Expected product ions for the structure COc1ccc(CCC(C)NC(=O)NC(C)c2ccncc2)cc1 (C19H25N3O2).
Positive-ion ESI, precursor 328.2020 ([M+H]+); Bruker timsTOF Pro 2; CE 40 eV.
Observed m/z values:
Big peaks, 30-100%: 149.072
Mid-size peaks, 5-30%: 80.051 106.067 107.073 108.069 134.048
Small peaks, 0-5%: 79.043 94.066 106.054 123.092
